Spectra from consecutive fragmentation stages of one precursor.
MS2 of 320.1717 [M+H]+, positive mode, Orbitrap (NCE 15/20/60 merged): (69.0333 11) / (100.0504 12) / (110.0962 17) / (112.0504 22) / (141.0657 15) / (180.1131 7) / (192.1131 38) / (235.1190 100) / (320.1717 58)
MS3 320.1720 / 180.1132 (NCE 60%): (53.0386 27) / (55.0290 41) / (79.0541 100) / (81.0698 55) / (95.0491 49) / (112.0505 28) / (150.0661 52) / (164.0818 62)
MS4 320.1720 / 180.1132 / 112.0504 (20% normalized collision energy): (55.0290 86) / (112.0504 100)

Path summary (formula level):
C15H22N5O3+, minus C6H8N2O2 gives C9H14N3O+, minus C5H8 gives C4H6N3O+
1. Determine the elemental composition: C15H21N5O3
2. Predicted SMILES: Cn1c(C2C(C3CC3)CCN2C(=O)N2CCCC2=O)n[nH]c1=O
